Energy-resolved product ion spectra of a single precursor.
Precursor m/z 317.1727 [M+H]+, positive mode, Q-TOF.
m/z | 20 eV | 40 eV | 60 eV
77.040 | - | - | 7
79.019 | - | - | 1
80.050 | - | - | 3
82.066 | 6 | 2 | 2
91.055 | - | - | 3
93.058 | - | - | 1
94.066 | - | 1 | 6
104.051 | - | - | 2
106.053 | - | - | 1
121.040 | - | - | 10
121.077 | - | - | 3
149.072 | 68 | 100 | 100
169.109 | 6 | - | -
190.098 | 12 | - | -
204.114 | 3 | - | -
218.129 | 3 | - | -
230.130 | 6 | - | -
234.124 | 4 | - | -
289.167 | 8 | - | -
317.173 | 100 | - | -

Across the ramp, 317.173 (C15H21N6O2+) is the base peak at the low end and 149.072 (C8H9N2O+) at the high end.
Main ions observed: 190.098 C10H12N3O+; 149.072 C8H9N2O+; 121.040 C6H5N2O+
What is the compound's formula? C15H20N6O2
Identify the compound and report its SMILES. O=C(c1[nH]nc2c1CCCC2)N1CCC(O)(Cn2ccnn2)C1
